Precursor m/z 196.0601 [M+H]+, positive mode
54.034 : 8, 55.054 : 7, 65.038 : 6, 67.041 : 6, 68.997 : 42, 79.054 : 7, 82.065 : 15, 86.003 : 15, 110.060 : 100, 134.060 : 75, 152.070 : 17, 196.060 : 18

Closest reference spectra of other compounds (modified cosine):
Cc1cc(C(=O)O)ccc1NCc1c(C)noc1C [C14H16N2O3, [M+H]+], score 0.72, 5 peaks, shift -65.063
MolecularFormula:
C9H9NO4
2D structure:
OC(=O)c1c(O)cc(=O)n2c1CCC2
Which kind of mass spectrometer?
Orbitrap ID-X
Collision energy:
60% (normalized)
